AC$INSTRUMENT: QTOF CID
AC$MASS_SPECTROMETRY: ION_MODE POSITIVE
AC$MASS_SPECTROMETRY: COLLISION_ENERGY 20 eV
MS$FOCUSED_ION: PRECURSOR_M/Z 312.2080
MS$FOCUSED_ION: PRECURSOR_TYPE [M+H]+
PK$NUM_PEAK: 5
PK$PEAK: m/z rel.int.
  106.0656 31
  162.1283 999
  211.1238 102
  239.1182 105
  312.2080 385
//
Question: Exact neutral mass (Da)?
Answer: 311.1998
Question: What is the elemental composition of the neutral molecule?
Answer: C19H25N3O
Question: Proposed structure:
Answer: CCN(CC)C(C(=O)NCCc1ccccn1)c1ccccc1
